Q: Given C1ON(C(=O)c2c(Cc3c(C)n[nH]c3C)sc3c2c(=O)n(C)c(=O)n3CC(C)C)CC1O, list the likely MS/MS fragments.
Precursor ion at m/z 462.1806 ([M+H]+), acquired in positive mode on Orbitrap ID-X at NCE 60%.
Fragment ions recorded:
57.0697 19 "C4H9+"; 109.0759 32 "C6H9N2+"; 204.0484 19; 215.0278 18 "C11H7N2OS+"; 227.0127 13; 232.0543 100 "C11H10N3OS+"; 242.0388 17 "C12H8N3OS+"; 245.0261 11; 250.0651 54; 260.0494 47; 261.0334 18; 274.0418 14; 289.0756 79 "C13H13N4O2S+"; 299.0609 14 "C14H11N4O2S+"; 302.0478 55; 317.0713 42 "C14H13N4O3S+"
